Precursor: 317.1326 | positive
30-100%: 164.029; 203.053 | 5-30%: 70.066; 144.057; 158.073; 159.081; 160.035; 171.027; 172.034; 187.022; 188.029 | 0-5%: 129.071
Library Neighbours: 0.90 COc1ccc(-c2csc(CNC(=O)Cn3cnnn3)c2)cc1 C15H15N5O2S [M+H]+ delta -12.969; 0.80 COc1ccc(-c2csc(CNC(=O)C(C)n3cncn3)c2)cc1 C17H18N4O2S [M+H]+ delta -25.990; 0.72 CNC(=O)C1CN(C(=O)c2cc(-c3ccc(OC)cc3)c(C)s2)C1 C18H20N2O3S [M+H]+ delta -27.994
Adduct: [M+H]+
Formula: C17H20N2O2S
Diagnostic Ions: 70.066 = pyrrolinium (proline/pyrrolidine immonium)
Groups: amide; methoxy; secondary amine; benzene ring; pyrrolidine; thiophene
Smiles: COc1ccc(-c2csc(CNC(=O)C3CCCN3)c2)cc1
Instrument: Bruker timsTOF Pro 2
Collision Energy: 40 eV
Ccs: 216.6
